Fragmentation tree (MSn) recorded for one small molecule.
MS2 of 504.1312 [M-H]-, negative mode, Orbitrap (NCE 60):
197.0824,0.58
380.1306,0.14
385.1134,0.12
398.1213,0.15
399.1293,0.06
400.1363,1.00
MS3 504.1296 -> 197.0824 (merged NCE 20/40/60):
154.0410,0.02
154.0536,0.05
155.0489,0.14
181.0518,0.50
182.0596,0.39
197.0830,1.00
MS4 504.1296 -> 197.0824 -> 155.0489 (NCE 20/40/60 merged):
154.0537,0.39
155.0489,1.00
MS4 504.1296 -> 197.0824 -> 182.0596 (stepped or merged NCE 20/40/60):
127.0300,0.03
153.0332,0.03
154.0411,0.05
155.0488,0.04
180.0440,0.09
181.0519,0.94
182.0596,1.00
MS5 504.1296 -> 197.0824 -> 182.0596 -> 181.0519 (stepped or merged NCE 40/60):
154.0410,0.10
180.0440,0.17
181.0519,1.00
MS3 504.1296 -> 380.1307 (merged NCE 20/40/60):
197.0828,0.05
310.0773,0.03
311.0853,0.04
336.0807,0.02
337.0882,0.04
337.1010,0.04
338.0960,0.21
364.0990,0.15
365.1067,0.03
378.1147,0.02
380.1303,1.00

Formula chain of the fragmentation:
C26H20F2N5O2S- -(C3H5FO2S)-> C23H15FN5-
What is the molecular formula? C26H21F2N5O2S
How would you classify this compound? Benzimidazoles / Phenylbenzimidazoles
Q: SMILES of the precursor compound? Cn1cc(-c2ccc3c(c2)ncn3-c2cc(NS(=O)(=O)C3CC3)cc(-c3ccc(F)cc3F)c2)cn1
